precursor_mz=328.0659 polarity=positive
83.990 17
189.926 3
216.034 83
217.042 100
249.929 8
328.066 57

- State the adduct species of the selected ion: [M+H]+
- What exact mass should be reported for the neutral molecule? 327.0590
- So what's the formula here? C15H10FN5OS
- Which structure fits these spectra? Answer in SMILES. Fc1ccc(OCc2nnc3sc(-c4cccnc4)nn23)cc1
- MS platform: Orbitrap ID-X
- Which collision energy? 20% (normalized)
